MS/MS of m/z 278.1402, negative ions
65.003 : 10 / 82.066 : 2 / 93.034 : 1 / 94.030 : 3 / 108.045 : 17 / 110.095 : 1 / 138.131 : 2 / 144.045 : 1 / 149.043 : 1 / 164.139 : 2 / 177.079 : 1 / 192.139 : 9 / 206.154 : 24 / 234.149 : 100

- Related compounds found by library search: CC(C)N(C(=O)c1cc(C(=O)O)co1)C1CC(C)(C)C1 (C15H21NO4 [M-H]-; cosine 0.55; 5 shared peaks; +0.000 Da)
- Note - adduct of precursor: [M-H]-
- Formula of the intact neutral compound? C15H21NO4
- Substructures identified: carboxylic acid; amide; pyrrolidine; furan
- Output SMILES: O=C(c1cc(C(=O)O)co1)N1CCC(C(CC)CC)C1
- MS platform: Bruker timsTOF Pro 2
- Energy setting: 40 eV
- CCS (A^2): 182.4
